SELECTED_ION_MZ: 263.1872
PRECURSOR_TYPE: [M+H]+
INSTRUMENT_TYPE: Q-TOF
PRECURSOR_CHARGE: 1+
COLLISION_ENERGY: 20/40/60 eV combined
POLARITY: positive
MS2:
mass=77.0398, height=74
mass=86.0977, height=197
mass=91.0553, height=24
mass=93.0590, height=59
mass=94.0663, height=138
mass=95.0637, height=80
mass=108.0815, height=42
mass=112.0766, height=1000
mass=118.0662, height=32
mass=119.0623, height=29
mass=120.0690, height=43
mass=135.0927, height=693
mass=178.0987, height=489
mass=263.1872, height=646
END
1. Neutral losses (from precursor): C5H11N (piperidine) to 178.0987
2. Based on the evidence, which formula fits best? C14H22N4O
3. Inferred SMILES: Cc1n[nH]c2c1CC(NC(=O)N1CCCCC1)CC2
